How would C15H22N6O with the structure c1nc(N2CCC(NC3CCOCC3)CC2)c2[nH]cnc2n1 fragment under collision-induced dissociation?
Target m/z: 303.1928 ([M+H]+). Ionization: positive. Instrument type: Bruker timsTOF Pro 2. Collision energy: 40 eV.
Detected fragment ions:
<mz>119.0362 121.0518 136.0622 148.0626 174.0780 185.0824 202.1095</mz>
<h>4 3 3 100 36 3 38</h>
Collision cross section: 173.9
